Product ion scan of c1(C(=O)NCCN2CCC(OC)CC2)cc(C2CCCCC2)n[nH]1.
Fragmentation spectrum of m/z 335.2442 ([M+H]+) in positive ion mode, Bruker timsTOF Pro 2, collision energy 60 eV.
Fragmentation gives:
| mass/charge | Height | ion |
| --- | --- | --- |
| 176.1188 | 999 | C10H14N3+ |
| 177.1030 | 409 | C10H13N2O+ |
| 220.1447 | 94 | C12H18N3O+ |
